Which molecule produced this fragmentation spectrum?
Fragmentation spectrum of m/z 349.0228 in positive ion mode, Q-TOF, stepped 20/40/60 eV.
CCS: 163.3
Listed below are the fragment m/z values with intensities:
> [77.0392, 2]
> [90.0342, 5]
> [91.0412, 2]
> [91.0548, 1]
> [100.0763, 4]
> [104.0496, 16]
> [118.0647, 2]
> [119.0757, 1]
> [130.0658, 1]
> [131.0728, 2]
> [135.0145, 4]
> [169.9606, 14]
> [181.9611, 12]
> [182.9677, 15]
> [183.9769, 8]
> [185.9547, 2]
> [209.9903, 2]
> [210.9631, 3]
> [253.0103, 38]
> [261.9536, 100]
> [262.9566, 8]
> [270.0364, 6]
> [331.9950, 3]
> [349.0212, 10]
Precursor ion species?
[M+H]+
Monoisotopic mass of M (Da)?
348.0143
Deduce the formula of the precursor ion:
C12H18BrN2O3S+
Which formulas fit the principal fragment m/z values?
261.9536 C8H9BrNO2S+; 253.0103 C11H12BrNO+; 182.9677 C7H6BrN+; 181.9611 C7H5BrN+; 169.9606 C6H5BrN+
Formula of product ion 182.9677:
C7H6BrN+
What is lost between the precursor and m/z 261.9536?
C4H9NO
Diagnostic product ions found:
77.0392 = phenyl
Give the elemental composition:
C12H17BrN2O3S
How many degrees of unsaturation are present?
5
Substructure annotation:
amide; aniline nitrogen; benzene ring; aryl bromide
Identify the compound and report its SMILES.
CC(C)(CNc1c(Br)cccc1S(C)(=O)=O)C(N)=O
Proposed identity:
3-[(2-bromo-6-methanesulfonylphenyl)amino]-2,2-dimethylpropanamide
